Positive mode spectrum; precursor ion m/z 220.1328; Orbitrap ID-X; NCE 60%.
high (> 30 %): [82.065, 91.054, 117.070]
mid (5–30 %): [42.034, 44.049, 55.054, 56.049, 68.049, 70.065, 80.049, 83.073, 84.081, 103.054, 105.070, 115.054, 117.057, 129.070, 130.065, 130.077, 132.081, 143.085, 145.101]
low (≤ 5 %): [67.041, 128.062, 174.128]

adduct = [M+H]+
neutral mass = 219.1259
precursor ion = C13H18NO2+
fragments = 117.070 C9H9+; 91.054 C7H7+; 82.065 C5H8N+
diagnostic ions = 91.054 = benzyl/tropylium, 84.081 = tetrahydropyridinium (piperidine type)
formula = C13H17NO2
rdbe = 6
groups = carboxylic acid, secondary amine, benzene ring, piperidine
smiles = O=C(O)C(c1ccccc1)C1CCNCC1
name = a-Phenyl-4-piperidineacetic acid
